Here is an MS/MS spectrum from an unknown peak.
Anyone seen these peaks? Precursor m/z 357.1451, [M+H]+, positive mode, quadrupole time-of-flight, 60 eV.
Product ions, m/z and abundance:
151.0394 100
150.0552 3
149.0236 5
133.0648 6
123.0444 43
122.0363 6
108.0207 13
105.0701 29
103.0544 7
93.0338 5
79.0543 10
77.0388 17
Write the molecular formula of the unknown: C19H20N2O5. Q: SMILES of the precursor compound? COc1cc(C(=O)NC2COc3ccccc3C2)ccc1OCC(N)=O.
